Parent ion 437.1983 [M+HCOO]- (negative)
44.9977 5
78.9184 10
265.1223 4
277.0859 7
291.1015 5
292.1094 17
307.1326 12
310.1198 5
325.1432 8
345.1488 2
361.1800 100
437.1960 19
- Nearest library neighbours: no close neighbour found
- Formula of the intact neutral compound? C22H29FO5
- What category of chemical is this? Steroids and steroid derivatives / Hydroxysteroids
- SMILES: CC1CC2C3CCC4=CC(=O)C=CC4(C)C3(F)C(O)CC2(C)C1(O)C(=O)CO
- Instrument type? Orbitrap ID-X, MSn scans merged into one pseudo-MS2
- Energy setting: NCE 15/20/40/60 merged
